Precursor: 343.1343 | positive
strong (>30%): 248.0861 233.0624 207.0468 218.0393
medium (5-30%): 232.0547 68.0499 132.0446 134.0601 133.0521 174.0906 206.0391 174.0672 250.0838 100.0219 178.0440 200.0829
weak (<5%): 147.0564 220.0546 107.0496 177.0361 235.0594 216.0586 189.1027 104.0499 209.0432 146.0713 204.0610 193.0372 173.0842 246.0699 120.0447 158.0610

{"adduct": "[M+H]+", "neutral_mass": "342.1263", "candidate_formulas": "C14H27ClO5S (+0.7 ppm), C16H18N6OS (+2.2 ppm), C15H28ClFOS2 (+4.7 ppm), C17H19N4O2P (+7.2 ppm), C18H18F4O2 (+8.0 ppm); 72 CHNOPSFCl formulas within 10 ppm", "formula": "C16H18N6OS", "fragments": "248.0861 C12H14N3OS+; 233.0624 C9H9N6S+; 232.0547 C11H10N3OS+; 218.0393 C10H8N3OS+; 206.0391 C9H8N3OS+; 200.0829 C11H10N3O+; 178.0440 C8H8N3S+; 174.0672 C9H8N3O+", "rdbe": "11", "name": "3-(2-methoxyphenyl)-5-{[(1-methyl-1H-1,2,3-triazol-4-yl)methyl]sulfanyl}-4-(prop-2-en-1-yl)-4H-1,2,4-triazole", "smiles": "C=CCn1c(SCc2cn(C)nn2)nnc1-c1ccccc1OC", "instrument": "Bruker timsTOF Pro 2", "collision_energy": "40 eV", "ccs": "179.0"}
